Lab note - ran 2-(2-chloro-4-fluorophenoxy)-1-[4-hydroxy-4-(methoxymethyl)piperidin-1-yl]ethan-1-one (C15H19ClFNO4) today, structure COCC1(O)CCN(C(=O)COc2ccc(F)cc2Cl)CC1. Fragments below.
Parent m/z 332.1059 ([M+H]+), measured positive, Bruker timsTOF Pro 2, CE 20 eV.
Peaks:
big peaks [30-100%]: 282.070 [C14H14ClFNO2+], 314.096 [C15H18ClFNO3+] | mid-size peaks [5-30%]: 96.081 [C6H10N+], 128.108 [C7H14NO+], 137.084, 138.092 [C8H12NO+], 140.108 [C8H14NO+], 169.110 [C9H15NO2+], 254.075 [C13H14ClFNO+], 332.107 [C15H20ClFNO4+] | small peaks [0-5%]: 109.089 [C7H11N+], 124.076, 154.087, 159.002 [C7H5ClFO+]
Ion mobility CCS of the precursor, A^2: 174.8
